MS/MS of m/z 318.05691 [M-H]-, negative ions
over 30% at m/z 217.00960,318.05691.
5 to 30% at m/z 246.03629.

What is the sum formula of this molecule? C13H18ClNO4S
Exercise: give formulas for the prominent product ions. 246.03629 C10H13ClNO2S-; 217.00960 C9H10ClO2S-
Identify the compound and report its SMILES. CC(C)c1ccc(Cl)c(S(=O)(=O)N(C)C(C)C(=O)O)c1
MS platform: Orbitrap ID-X
CE: 20% (normalized)
